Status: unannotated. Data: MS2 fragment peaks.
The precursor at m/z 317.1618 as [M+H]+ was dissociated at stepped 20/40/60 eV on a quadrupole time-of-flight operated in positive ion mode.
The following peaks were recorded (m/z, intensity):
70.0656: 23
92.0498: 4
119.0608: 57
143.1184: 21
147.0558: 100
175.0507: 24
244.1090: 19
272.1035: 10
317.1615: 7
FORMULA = C16H20N4O3
SMILES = CN(C)C(=O)C1CCCN1C(=O)Cn1c(=O)[nH]c2ccccc21
